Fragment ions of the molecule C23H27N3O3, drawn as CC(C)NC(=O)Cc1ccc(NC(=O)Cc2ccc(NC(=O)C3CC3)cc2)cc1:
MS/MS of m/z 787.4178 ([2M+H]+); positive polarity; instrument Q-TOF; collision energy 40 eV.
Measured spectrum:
big peaks: 326.187 [C19H24N3O2+] / 394.213 [C23H28N3O3+]. mid-size peaks: 193.134 [C11H17N2O+]. small peaks: 106.066 [C7H8N+] / 261.159 / 307.144 [C19H19N2O2+] / 334.156 [C20H20N3O2+].
Ion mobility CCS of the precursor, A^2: 271.2
